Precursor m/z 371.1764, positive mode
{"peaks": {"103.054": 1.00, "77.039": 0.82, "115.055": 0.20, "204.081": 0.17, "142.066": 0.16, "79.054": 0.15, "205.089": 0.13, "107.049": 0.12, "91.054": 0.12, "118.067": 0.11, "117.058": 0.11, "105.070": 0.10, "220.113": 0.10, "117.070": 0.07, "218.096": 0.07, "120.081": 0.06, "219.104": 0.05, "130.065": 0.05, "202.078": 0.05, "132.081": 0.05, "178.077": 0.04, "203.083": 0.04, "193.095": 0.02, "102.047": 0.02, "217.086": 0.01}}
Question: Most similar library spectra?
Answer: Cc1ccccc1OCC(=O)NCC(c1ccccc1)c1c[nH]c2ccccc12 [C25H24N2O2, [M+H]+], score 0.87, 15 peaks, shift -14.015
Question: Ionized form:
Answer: [M+H]+
Question: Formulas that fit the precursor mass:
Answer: C18H28Cl2N4 (+0.1 ppm), C24H22N2O2 (+2.7 ppm), C14H20F2N8O2 (+3.8 ppm), C13H28ClFN6OS (-7.2 ppm), C13H24F2N4O6 (+7.4 ppm); 73 CHNOPSFCl formulas within 10 ppm
Question: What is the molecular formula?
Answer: C24H22N2O2
Question: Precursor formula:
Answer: C24H23N2O2+
Question: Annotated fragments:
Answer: 205.089 C15H11N+, 204.081 C15H10N+, 142.066 C10H8N+, 115.055 C9H7+, 107.049 C7H7O+, 103.054 C8H7+, 79.054 C6H7+, 77.039 C6H5+
Question: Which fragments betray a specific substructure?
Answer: 91.054 = benzyl/tropylium, 77.039 = phenyl
Question: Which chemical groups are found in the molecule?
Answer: amide; benzene ring; indole
Question: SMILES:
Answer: O=C(COc1ccccc1)NCC(c1ccccc1)c1c[nH]c2ccccc12
Question: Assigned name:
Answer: N-[2-(1H-indol-3-yl)-2-phenylethyl]-2-phenoxyacetamide
Question: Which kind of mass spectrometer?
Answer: Bruker timsTOF Pro 2
Question: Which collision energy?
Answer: 60 eV
Question: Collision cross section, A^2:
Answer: 191.0
